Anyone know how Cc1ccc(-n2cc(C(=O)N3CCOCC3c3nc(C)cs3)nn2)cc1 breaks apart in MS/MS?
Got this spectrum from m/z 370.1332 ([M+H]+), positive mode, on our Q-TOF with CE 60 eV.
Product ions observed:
77.0393: 14
91.0547: 39
100.0219: 10
103.0547: 41
112.0219: 21
115.0548: 5
117.0576: 17
118.0654: 16
130.0654: 100
140.0169: 17
142.0321: 8
143.0724: 14
144.0810: 19
158.0602: 68
160.0759: 27
185.0713: 42
